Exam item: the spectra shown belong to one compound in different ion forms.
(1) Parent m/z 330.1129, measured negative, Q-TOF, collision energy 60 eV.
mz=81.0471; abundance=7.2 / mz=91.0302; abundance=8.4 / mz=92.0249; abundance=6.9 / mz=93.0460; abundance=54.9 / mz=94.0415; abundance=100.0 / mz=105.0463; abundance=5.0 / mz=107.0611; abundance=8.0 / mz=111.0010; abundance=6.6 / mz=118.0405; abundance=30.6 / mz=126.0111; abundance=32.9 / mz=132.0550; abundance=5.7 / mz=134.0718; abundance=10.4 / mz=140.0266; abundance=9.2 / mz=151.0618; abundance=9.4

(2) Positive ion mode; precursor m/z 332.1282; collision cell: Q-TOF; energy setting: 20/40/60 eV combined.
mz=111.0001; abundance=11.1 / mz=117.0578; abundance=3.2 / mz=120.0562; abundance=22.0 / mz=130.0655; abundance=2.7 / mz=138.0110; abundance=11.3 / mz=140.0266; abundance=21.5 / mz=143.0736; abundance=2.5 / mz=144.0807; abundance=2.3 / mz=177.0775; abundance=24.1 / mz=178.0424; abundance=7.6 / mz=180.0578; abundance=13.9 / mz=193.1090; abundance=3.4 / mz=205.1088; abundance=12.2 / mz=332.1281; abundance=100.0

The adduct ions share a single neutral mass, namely 331.1202 from 330.1129 as [M-H]-; 331.1209 from 332.1282 as [M+H]+.
Question: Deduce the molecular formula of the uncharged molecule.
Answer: C16H18ClN5O
Question: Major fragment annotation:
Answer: from the [M-H]- precursor, 151.0618 C6H7N4O-, 134.0718 C7H8N3-, 126.0111 C6H5ClN-, 118.0405 C6H4N3-, 94.0415 C4H4N3-
Question: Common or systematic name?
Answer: 6-{[1-(4-chlorophenyl)pyrrolidin-3-yl]amino}-N-methylpyridazine-3-carboxamide
Question: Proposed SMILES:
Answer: CNC(=O)c1ccc(NC2CCN(c3ccc(Cl)cc3)C2)nn1
